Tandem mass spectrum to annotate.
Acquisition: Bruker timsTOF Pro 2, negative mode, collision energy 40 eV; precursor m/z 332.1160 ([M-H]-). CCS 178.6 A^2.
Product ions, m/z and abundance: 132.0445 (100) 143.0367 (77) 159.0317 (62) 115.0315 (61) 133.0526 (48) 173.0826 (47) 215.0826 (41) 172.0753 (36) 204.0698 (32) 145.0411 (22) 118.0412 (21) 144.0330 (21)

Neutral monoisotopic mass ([M-H]-): 332.1160 + 1.0073 = 333.1233 Da
10 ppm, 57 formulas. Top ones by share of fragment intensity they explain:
C13H18F3N5S -0.7 ppm, 100%
C18H15N5O2 +2.1 ppm, 100%
C13H16ClN9 +4.7 ppm, 100%
Fragment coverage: C18H15N5O2 equals C13H16ClN9. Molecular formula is C18H15N5O2 (+2.1 ppm, RDBE 14).
Can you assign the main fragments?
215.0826 C12H11N2O2-, loss of C6H3N3
159.0317 C7H3N4O-, loss of C11H11NO
143.0367 C7H3N4-, loss of C11H11NO2
133.0526 C6H5N4-, loss of C12H9NO2
118.0412 C6H4N3-, loss of C12H10N2O2
The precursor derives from N-(1H-1,2,3-benzotriazol-5-yl)-5-ethyl-3-phenyl-1,2-oxazole-4-carboxamide (C18H15N5O2), SMILES CCc1onc(-c2ccccc2)c1C(=O)Nc1ccc2[nH]nnc2c1.
